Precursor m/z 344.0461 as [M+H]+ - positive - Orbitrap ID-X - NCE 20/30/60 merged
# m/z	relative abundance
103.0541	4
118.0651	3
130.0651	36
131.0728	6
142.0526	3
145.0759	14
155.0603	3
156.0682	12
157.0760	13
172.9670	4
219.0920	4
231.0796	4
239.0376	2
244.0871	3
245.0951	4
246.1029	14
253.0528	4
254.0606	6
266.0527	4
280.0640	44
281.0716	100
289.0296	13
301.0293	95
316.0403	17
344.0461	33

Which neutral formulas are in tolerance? C12H16Cl2FNO5 (-0.4 ppm), C16H11Cl2N5 (-1.0 ppm), C20H10NO3P (-2.9 ppm), C16H7F2N3O4 (-4.8 ppm), C10H15ClFN3O5S (-4.9 ppm); 62 CHNOPSFCl formulas within 5 ppm. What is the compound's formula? C16H11Cl2N5. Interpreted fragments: 131.0728 C9H9N+, 130.0651 C9H8N+. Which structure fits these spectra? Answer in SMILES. Cc1ccc2[nH]cc(-c3nnnn3-c3ccc(Cl)c(Cl)c3)c2c1. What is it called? 3-[1-(3,4-dichlorophenyl)-1H-tetraazol-5-yl]-5-methyl-1H-indole.
